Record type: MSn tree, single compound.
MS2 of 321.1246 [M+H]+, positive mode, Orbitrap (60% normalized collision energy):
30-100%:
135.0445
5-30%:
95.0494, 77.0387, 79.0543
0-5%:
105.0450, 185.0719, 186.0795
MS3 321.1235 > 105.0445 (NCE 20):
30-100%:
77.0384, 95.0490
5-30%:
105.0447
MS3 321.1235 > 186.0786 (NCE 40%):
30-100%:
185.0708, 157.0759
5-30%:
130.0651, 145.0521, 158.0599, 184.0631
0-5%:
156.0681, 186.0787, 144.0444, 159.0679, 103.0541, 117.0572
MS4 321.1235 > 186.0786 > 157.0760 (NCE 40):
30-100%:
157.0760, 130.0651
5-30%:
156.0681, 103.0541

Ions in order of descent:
C19H17N2O3+ -(C8H7O2)-> C11H10N2O+ -(CHO)-> C10H9N2+
From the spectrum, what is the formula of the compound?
C19H16N2O3
What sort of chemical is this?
Organoheterocyclic compounds > Isoquinolines and derivatives > Isoquinolones and derivatives
Structure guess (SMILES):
COc1ccccc1C(=O)N1CCn2c1cc1ccccc1c2=O
